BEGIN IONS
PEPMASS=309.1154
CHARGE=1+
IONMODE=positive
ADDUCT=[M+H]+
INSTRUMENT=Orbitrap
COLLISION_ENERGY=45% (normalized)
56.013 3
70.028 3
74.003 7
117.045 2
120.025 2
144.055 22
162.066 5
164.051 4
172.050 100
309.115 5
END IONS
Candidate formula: C14H14F2N4O2
Molecular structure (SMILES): O=C(c1ccc(-c2ncn[nH]2)cc1)N1CCOC(C(F)F)C1
